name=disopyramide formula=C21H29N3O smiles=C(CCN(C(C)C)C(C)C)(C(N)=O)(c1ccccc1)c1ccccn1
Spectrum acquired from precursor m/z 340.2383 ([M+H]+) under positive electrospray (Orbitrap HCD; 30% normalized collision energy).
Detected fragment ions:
- 30-100%: 239.119 [C15H15N2O+]
- 5-30%: 194.097 [C14H12N+]; 195.105 [C14H13N+]
